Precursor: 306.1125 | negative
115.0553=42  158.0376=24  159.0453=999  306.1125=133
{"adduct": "[M-H]-", "formula": "C19H17NO3", "rdbe": "12", "smiles": "CCc1ccc(NC(=O)c2cc(=O)c3cc(C)ccc3o2)cc1", "instrument": "Bruker timsTOF Pro 2", "collision_energy": "stepped 20/40/60 eV", "ccs": "181.9"}
